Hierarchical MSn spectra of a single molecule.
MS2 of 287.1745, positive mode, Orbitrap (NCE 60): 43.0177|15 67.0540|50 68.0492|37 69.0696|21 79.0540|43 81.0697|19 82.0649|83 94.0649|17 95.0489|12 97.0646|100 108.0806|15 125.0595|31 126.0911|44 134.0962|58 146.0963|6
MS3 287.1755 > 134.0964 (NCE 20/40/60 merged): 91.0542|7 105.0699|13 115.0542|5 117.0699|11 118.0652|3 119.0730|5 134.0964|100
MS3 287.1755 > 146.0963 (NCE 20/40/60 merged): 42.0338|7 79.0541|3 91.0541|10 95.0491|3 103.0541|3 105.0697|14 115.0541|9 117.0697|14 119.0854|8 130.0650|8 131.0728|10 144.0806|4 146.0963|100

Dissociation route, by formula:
C17H23N2O2+ -(C8H11NO2)-> C9H12N+
C17H23N2O2+ -(C7H11NO2)-> C10H12N+
- Ion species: [M+H]+
- Molecular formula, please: C17H22N2O2
- Report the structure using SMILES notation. O=C(N1CCc2ccccc2C1)C12CNCC1CCOC2
- Identity: rac-2-[(3aR,7aR)-octahydropyrano[3,4-c]pyrrole-3a-carbonyl]-1,2,3,4-tetrahydroisoquinoline
